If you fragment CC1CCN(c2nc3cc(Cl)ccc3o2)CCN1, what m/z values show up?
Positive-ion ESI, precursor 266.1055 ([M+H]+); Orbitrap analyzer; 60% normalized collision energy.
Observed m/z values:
224.0586	6
223.0630	5
195.0317	91
189.0893	4
188.0818	8
181.0162	70
169.0161	85
168.0210	22
154.0051	14
140.0260	3
126.9943	14
117.0572	4
98.9994	4
98.0963	3
96.0804	3
72.0805	15
70.0649	29
56.0494	100
55.0541	24
44.0494	19
